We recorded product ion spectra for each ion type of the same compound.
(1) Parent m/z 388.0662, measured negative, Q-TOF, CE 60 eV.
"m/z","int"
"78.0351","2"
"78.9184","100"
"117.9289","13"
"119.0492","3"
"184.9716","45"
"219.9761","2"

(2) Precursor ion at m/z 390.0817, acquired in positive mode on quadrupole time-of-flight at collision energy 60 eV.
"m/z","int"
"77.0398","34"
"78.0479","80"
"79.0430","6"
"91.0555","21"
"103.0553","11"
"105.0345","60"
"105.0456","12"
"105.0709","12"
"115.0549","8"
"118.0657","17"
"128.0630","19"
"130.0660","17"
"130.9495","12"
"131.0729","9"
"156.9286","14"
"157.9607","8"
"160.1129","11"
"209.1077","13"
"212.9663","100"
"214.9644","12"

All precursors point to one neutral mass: 389.0735 from 388.0662 as [M-H]-; 389.0744 from 390.0817 as [M+H]+.
Question: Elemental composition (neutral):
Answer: C18H20BrN3O2
Question: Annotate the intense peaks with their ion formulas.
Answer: from the [M-H]- precursor, 184.9716 C6H6BrN2-; 119.0492 C8H7O-; 78.9184 Br-
Question: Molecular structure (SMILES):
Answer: CC1CN(C(=O)c2[nH]nc(C3CC3)c2Br)CC(c2ccccc2)O1
Question: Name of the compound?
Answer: 4-(4-bromo-3-cyclopropyl-1H-pyrazole-5-carbonyl)-2-methyl-6-phenylmorpholine
